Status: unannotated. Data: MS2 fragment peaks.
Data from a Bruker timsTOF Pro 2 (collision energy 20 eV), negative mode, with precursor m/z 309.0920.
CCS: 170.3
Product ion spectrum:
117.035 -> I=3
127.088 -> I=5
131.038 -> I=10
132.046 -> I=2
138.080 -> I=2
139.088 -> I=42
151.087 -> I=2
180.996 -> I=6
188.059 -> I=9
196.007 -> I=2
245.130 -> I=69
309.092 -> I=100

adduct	[M-H]-
formula	C14H18N2O4S
smiles	CCC(C)C(NS(=O)(=O)c1cc2ccccc2o1)C(N)=O
